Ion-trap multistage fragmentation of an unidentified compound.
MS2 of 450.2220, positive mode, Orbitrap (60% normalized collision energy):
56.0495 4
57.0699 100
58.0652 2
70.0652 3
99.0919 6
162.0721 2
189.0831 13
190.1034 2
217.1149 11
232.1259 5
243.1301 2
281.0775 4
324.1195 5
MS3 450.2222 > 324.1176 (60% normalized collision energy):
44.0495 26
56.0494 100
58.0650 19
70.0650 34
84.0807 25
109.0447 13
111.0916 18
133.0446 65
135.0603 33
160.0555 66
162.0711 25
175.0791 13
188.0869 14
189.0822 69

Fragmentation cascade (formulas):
C23H33FN3O3S+ -(C8H14O)-> C15H19FN3O2S+
Q: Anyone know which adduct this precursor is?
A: [M+H]+
Q: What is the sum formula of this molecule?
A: C23H32FN3O3S
Q: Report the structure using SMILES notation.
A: CCCC(CCC)C(=O)N1CCCN(C2=NS(=O)(=O)C(c3ccc(F)cc3)=C2C)CC1
Q: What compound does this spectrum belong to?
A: 1-{4-[5-(4-FLUOROPHENYL)-4-METHYL-1,1-DIOXIDO-3-ISOTHIAZOLYL]-1,4-DIAZEPAN-1-YL}-2-PROPYL-1-PENTANONE
